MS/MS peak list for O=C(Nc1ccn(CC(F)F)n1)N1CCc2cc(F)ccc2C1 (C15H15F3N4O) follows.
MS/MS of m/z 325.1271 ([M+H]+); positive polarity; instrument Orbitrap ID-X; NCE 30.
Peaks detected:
152.0870 (100, C9H11FN+), 174.0474 (35, C6H6F2N3O+), 178.0664 (10, C10H9FNO+), 325.1273 (5, C15H16F3N4O+), 123.0604 (4, C8H8F+), 135.0604 (3, C9H8F+), 132.0809 (2, C9H10N+)
